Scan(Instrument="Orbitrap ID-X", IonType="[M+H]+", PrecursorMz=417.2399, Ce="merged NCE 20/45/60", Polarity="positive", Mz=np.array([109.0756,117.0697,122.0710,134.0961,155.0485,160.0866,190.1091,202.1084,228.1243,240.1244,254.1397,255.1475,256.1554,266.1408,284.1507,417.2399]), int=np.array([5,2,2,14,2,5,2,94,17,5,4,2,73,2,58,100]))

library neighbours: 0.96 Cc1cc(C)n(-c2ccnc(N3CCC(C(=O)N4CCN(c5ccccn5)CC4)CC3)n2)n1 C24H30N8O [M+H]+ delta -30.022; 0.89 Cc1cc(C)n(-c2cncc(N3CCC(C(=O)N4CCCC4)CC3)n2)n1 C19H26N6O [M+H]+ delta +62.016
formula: C24H28N6O
smiles: Cc1cc(C)n(-c2ccnc(N3CCC(C(=O)N4CCc5ccccc5C4)CC3)n2)n1
name: 2-{1-[4-(3,5-DIMETHYL-1H-PYRAZOL-1-YL)PYRIMIDIN-2-YL]PIPERIDINE-4-CARBONYL}-1,2,3,4-TETRAHYDROISOQUINOLINE
